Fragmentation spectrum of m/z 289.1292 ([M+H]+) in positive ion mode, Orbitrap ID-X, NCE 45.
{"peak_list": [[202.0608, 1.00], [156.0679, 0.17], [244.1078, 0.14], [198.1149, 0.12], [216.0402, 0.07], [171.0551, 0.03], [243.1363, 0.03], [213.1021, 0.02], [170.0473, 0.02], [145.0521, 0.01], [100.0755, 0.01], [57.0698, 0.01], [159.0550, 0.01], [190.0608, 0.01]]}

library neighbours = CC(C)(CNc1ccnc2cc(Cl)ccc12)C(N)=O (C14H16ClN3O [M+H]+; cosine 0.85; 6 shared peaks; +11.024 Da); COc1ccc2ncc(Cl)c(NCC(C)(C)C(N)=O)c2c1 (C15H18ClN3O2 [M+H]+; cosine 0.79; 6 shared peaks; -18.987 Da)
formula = C14H16N4O3
neutral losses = CH3NO (formamide (or NH3 + CO)) to 244.1078
groups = amide, nitro, benzene ring, pyridine
smiles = O=[N+]([O-])c1cccc2c(NCC(C)(C)C(N)=O)ccnc12
